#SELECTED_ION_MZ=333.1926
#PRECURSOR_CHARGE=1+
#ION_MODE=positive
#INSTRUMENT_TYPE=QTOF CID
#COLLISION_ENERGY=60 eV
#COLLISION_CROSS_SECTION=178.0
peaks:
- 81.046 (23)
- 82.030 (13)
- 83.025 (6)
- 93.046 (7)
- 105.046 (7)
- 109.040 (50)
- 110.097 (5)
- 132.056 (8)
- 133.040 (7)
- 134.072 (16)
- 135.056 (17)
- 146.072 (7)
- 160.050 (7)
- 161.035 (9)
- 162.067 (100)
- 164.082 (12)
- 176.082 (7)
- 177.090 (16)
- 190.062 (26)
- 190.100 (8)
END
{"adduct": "[M+H]+", "formula": "C17H24N4O3", "smiles": "n12nc(OC)ccc1nc(C)c2C(=O)N1CCCC(COC)CC1"}
